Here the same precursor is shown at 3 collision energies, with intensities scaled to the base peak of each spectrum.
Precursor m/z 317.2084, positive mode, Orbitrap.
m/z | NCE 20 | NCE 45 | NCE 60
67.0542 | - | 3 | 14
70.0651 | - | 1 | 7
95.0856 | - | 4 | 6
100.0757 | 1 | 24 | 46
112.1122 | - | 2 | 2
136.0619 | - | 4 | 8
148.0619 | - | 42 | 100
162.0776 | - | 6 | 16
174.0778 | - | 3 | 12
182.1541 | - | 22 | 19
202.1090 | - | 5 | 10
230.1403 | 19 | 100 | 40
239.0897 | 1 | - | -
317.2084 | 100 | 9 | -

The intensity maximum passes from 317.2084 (C16H25N6O+) at low energy to 148.0619 (C6H6N5+) at high energy.
Adduct: [M+H]+
Fragments: 230.1403 C12H16N5+; 182.1541 C11H20NO+; 174.0778 C8H8N5+; 162.0776 C7H8N5+; 148.0619 C6H6N5+; 100.0757 C5H10NO+; 67.0542 C5H7+
Formula: C16H24N6O
Smiles: c1nc(N2CCC(CCN3CCOCC3)CC2)c2cn[nH]c2n1
